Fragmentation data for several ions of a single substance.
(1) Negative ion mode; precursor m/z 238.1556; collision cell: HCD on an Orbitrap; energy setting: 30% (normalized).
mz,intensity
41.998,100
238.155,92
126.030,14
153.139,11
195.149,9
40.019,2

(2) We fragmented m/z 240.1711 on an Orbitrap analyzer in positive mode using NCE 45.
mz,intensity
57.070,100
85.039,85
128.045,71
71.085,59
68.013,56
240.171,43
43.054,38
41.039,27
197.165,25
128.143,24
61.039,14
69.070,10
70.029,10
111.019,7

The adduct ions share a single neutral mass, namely 239.1629 from 238.1556 as [M-H]-; 239.1638 from 240.1711 as [M+H]+.
- What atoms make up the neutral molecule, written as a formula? C12H21N3O2
- Major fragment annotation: from the [M+H]+ precursor, 128.045 C4H6N3O2+, 85.039 C3H5N2O+, 71.085 C5H11+, 57.070 C4H9+, 43.054 C3H7+
- What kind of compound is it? Organoheterocyclic compounds > Diazines > Pyrimidines and pyrimidine derivatives
- Which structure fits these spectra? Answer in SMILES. CCCCCCCCNc1cc(=O)[nH]c(=O)[nH]1
